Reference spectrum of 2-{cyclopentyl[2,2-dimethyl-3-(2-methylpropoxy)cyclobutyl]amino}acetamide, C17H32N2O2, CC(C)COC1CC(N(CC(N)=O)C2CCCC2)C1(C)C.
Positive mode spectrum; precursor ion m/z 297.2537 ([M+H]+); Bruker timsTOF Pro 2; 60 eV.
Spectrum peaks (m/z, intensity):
77.0397	17	C6H5+
79.0552	91	C6H7+
81.0710	100	C6H9+
82.0662	3	C5H8N+
94.0658	4	C6H8N+
95.0736	6	C6H9N+
108.0822	2	C7H10N+
110.0970	4	C7H12N+
CCS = 178.1
